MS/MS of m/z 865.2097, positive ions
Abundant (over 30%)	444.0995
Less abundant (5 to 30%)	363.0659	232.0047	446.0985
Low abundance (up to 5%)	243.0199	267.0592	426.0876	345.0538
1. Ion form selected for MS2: [2M+Na]+
2. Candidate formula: C22H19N3O4S
3. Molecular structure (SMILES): Cc1oc(-c2cccs2)nc1C(=O)N(CC(=O)Nc1ccccc1)Cc1ccco1
4. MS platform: Bruker timsTOF Pro 2
5. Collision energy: 60 eV
6. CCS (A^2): 281.7
